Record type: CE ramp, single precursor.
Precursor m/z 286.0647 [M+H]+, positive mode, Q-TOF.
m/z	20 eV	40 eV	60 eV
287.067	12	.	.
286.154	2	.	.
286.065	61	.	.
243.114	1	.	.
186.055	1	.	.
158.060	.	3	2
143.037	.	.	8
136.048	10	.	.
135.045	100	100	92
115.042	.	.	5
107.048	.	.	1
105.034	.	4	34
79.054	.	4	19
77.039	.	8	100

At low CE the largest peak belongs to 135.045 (C8H7O2+); by high CE, 77.039 (C6H5+) is largest.
Q: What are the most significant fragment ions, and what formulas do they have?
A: 135.045 C8H7O2+, 105.034 C7H5O+, 79.054 C6H7+, 77.039 C6H5+
Q: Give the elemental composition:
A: C14H11N3O2S
Q: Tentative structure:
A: c1nc(NCc2ccc3c(c2)OCO3)c2sccc2n1
Q: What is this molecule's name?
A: N-[(1,3-dioxaindan-5-yl)methyl]thieno[3,2-d]pyrimidin-4-amine
